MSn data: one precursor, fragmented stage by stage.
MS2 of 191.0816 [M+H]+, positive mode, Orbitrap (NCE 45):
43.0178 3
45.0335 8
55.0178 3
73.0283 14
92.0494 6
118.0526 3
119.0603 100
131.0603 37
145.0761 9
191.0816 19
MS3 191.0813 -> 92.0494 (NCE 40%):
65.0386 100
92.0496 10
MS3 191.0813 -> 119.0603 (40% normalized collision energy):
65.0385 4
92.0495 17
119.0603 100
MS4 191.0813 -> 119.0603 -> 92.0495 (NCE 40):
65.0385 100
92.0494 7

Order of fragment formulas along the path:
C10H11N2O2+ -(C3H4O2)-> C7H7N2+ -(CHN)-> C6H6N+
1. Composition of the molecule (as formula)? C10H10N2O2
2. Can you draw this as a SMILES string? O=C(O)CCn1cnc2ccccc21
